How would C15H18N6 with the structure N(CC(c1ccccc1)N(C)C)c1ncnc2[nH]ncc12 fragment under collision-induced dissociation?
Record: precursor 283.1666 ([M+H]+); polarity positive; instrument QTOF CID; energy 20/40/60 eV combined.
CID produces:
238.1101:100
209.0831:8
120.0813:7
103.0546:7
119.0359:5
211.0988:4
118.0658:3
77.0391:3
221.0832:3
136.0625:2
119.0732:2
91.0547:2
Collision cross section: 166.0
